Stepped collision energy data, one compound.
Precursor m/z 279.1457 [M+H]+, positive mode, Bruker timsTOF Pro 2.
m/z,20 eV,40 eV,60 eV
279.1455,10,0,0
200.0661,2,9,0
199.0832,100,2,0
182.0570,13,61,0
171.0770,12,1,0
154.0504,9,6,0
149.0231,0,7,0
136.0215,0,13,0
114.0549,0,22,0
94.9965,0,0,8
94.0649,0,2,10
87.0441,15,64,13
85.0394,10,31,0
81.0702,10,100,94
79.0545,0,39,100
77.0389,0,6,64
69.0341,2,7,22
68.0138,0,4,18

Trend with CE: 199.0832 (C7H11N4O3+) dominant early, 79.0545 (C6H7+) dominant late.
FRAGMENTS	199.0832 C7H11N4O3+, 182.0570 C7H8N3O3+, 94.0649 C6H8N+, 87.0441 C4H7O2+, 81.0702 C6H9+, 79.0545 C6H7+, 77.0389 C6H5+, 69.0341 C4H5O+
FORMULA	C13H18N4O3
SMILES	CC1(NC(=O)c2cn(C3COCC3O)nn2)CC=CC1
